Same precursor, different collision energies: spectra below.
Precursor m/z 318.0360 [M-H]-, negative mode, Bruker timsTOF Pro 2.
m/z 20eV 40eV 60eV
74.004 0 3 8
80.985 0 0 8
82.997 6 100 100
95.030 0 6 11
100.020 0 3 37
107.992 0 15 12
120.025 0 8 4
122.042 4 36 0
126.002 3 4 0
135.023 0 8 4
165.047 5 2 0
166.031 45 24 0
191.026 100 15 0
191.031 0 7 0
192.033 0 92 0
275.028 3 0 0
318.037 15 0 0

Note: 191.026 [C9H4FN2O2-] is the top peak at low CE, replaced by 82.997 [C4H3S-] once the energy is high.
FRAGMENTS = 191.026 C9H4FN2O2-; 122.042 C7H5FN-; 95.030 C6H4F-; 82.997 C4H3S-
FORMULA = C14H10FN3O3S
SMILES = NC(=O)C(c1ccc(F)cc1)n1nc(-c2cccs2)oc1=O
NAME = 2-(4-fluorophenyl)-2-[2-oxo-5-(thiophen-2-yl)-2,3-dihydro-1,3,4-oxadiazol-3-yl]acetamide
